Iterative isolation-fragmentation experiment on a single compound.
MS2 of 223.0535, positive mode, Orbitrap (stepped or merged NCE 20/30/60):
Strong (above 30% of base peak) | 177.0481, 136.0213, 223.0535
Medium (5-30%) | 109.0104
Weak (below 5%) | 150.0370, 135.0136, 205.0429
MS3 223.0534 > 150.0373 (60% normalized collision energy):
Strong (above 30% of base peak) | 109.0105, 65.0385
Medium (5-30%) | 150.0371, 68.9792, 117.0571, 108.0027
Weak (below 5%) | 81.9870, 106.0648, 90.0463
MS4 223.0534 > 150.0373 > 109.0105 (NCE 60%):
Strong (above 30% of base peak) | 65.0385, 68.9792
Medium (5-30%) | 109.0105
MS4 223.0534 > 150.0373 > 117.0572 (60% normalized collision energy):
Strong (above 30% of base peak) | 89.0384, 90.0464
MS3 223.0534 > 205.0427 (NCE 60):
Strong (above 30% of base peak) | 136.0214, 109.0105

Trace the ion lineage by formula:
C10H11N2O2S+ -(H2O)-> C10H9N2OS+
{"adduct": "[M+H]+", "formula": "C10H10N2O2S", "smiles": "C(=O)(O)CN(C)c1nc2ccccc2s1"}
